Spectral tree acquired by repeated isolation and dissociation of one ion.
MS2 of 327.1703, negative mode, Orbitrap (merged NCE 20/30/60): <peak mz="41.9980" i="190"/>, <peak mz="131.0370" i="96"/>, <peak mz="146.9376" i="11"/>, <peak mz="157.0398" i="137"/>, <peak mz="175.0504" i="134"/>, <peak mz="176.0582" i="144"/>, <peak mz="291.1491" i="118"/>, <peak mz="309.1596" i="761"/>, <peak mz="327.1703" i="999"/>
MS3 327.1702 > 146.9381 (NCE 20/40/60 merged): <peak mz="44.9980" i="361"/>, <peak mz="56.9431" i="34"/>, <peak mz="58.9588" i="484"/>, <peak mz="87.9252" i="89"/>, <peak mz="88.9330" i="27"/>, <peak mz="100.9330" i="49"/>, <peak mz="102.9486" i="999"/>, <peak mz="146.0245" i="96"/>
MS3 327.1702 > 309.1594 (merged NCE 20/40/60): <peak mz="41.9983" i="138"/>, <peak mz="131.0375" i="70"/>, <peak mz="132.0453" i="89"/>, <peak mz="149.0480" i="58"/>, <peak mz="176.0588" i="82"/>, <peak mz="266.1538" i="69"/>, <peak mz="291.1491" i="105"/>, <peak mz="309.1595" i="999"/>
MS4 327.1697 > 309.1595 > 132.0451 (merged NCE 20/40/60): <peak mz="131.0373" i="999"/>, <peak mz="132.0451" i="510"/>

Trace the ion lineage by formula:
C19H23N2O3- -(H2O)-> C19H21N2O2- -(C11H15NO)-> C8H6NO-
- Precursor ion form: [M-H]-
- Formula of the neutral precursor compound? C19H24N2O3
- Identified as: labetalol
- Suggested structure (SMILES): CC(CCc1ccccc1)NCC(O)c1ccc(O)c(C(N)=O)c1
